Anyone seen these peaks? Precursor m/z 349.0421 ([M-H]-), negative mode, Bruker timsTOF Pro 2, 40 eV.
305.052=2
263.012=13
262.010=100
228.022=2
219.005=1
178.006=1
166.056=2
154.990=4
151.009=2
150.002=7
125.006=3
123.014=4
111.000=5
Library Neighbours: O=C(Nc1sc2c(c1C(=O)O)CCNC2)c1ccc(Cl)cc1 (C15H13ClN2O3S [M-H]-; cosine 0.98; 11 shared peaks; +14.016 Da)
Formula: C16H15ClN2O3S
Rdbe: 10
Smiles: OC(=O)c1c(NC(=O)c2ccc(Cl)cc2)sc2c1CCN(C)C2
